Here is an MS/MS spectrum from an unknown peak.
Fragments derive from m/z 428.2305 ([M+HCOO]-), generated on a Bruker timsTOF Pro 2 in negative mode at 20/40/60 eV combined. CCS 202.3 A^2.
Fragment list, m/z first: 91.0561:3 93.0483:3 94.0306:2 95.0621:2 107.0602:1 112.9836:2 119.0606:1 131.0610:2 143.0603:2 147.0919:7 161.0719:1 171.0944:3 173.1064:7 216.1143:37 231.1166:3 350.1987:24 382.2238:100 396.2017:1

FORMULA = C21H29N5O2
RDBE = 10
GROUPS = amide, methoxy, pyrazole
SMILES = COCCn1nccc1C12CCC(C1)C2C(=O)NCc1cnn2c1CCCC2
